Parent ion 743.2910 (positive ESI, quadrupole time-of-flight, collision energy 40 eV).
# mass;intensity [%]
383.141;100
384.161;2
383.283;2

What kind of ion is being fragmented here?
[2M+Na]+
Neutral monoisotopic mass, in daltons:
360.1508
Formula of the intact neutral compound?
C19H24N2O3S
Ion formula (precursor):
C38H48N4NaO6S2+
